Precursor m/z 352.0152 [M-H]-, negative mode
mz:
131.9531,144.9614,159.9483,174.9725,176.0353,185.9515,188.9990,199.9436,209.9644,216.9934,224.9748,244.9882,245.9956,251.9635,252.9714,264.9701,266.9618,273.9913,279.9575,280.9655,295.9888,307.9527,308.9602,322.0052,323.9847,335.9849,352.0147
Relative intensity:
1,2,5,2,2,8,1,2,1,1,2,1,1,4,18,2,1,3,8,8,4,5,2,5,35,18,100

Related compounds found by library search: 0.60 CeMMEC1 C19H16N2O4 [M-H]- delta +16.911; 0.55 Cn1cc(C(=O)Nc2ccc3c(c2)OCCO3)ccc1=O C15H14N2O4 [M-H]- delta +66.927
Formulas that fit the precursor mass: C16H13Cl2NO4 (+0.9 ppm), C17H8ClF4NO (-1.6 ppm), C15H7N5O4S (+1.7 ppm), C9H14F3NO6S2 (+2.9 ppm), C9H10Cl2FN7O3 (+5.3 ppm); 127 CHNOPSFCl formulas within 10 ppm
Which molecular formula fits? C16H13Cl2NO4
Losses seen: C2H4 (ethylene) to 323.9847; CH2O (formaldehyde) to 322.0052
Functional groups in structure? amide, methoxy, benzene ring, aryl chloride
Connectivity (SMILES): COc1c(Cl)cc(C(=O)Nc2ccc3c(c2)OCCO3)cc1Cl
MS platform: Bruker timsTOF Pro 2
Collision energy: 20/40/60 eV combined
CCS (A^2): 183.2
